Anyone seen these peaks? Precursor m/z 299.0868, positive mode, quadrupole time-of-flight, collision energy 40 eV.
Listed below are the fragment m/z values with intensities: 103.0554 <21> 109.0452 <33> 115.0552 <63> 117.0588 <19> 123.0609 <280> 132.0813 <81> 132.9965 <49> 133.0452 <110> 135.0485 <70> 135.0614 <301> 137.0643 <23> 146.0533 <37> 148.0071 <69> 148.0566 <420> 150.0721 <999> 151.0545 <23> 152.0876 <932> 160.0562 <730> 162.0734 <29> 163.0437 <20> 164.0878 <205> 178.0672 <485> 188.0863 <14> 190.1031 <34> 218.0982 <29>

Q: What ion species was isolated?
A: [M+H]+
Q: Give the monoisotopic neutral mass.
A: 298.0787
Q: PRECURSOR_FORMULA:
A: C13H16FN2O3S+
Q: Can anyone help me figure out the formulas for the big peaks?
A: 160.0562 C10H7FN+, 152.0876 C9H11FN+, 150.0721 C9H9FN+
Q: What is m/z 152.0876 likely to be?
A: C9H11FN+
Q: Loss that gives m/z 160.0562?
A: C3H9NO3S
Q: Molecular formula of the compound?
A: C13H15FN2O3S
Q: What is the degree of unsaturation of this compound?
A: 7
Q: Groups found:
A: amide; sulfonamide; benzene ring; aryl fluoride
Q: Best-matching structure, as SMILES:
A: NS(=O)(=O)C1(C(=O)N2CCc3ccc(F)cc3C2)CC1
